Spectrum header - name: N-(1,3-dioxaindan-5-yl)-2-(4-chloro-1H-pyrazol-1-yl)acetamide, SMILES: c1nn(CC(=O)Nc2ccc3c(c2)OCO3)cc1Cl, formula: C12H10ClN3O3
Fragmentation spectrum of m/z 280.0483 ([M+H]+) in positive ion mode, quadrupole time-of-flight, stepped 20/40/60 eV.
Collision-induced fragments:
intense (>30%): [115.006 [C4H4ClN2+]]
moderate (5-30%): [87.995, 92.050 [C6H6N+], 120.045 [C7H6NO+], 137.048, 148.040 [C8H6NO2+], 150.056 [C8H8NO2+], 178.051 [C9H8NO3+], 262.038 [C12H9ClN3O2+], 280.048 [C12H11ClN3O3+]]
Collision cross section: 161.7
